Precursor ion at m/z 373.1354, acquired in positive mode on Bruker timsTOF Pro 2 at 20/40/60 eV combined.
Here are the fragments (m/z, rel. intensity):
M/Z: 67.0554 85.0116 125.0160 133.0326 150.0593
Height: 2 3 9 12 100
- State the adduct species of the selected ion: [M+H]+
- Mass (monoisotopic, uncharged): 372.1274
- Elemental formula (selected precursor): C17H26ClN2O3S+
- Peak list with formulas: 150.0593 C5H12NO2S+; 133.0326 C5H9O2S+; 125.0160 C7H6Cl+
- Suggest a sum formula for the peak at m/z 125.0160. C7H6Cl+
- How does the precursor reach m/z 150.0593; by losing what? C12H14ClNO
- Structurally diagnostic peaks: 125.0160 = chlorobenzyl
- Empirical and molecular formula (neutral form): C17H25ClN2O3S
- From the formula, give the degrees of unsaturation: 6
- Functional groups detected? sulfone; urea; benzene ring; aryl chloride
- Chemical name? 1-[2-(4-chlorophenyl)-3-methylbutyl]-3-[(1,1-dioxo-1lambda6-thiolan-2-yl)methyl]urea
- Write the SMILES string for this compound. CC(C)C(CNC(=O)NCC1CCCS1(=O)=O)c1ccc(Cl)cc1
